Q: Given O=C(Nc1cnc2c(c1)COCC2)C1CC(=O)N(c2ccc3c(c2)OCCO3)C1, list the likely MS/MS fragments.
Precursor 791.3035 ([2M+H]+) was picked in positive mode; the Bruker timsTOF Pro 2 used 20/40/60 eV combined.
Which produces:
396.157	100
233.093	17
205.097	4
164.071	3
CCS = 272.2
